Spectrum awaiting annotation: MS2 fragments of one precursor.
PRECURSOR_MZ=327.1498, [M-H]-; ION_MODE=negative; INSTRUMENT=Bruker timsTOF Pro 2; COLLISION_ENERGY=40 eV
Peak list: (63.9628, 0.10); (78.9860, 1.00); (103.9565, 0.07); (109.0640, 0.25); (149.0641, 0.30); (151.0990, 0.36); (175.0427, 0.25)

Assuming [M-H]-, what neutral mass results? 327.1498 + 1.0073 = 328.1571 Da.
Against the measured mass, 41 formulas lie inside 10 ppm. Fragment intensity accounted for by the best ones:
C14H24N4O3S +0.5 ppm, 100%
C12H29N2O4PS -4.5 ppm, 89%
C13H28O7S +4.6 ppm, 89%
C13H29ClN2O3S -5.1 ppm, 89%
Most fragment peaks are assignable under C14H24N4O3S, so it is kept (+0.5 ppm, RDBE 5).
Fragment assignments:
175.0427 C7H11O3S-, loss of C7H12N4
151.0990 C7H11N4-, loss of C7H12O3S
149.0641 C6H13O2S-, loss of C8H10N4O
103.9565 C2O3S-, loss of C12H23N4
78.9860 CH3O2S-, loss of C13H20N4O
63.9628 O2S-, loss of C14H23N4O
Assigned: 1-{3-ethyl-5H,6H,7H,8H-[1,2,4]triazolo[4,3-a]pyrazin-7-yl}-2-(3-methylbutanesulfonyl)ethan-1-one / C14H24N4O3S / O=S(=O)(CCC(C)C)CC(=O)N1CCn2c(CC)nnc2C1
